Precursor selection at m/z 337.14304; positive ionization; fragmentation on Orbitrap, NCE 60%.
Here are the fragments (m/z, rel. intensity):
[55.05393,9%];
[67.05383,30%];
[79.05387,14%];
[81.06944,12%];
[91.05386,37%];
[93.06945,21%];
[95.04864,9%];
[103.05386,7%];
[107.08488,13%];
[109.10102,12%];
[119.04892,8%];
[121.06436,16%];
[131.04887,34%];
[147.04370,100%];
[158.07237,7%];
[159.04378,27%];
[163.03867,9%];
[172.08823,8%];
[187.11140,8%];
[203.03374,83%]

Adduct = [M+H]+
Neutral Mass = 336.1362
Candidate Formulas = C21H20O4 (-1.2 ppm), C22H21FS (+2.9 ppm), C13H25Cl2F3N2 (+3.2 ppm), C11H22Cl2N8 (+3.9 ppm), C14H25FN2O2S2 (+4.8 ppm); 33 CHNOPSFCl formulas within 5 ppm
Formula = C21H20O4
Fragments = 203.03374 C11H7O4+; 91.05386 C7H7+; 67.05383 C5H7+
Class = Phenylpropanoids and polyketides / Coumarins and derivatives
Np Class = Shikimates and Phenylpropanoids / Coumarins / Furocoumarins
Smiles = C=C(C)C=CCC(C)=CCOc1c2ccoc2cc2oc(=O)ccc12
Name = Anhydronotoptol
Main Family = Apiaceae
